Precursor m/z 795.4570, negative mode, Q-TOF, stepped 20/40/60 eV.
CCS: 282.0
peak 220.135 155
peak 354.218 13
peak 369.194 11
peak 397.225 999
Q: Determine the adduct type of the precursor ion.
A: [2M-H]-
Q: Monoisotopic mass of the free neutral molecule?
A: 398.2318
Q: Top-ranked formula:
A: C22H30N4O3
Q: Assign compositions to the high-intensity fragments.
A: 397.225 C22H29N4O3-; 220.135 C13H18NO2-
Q: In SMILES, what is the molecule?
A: Cn1nc(C2CCC2)cc1NC(=O)N(Cc1cccc(O)c1)C1CCC(O)CC1
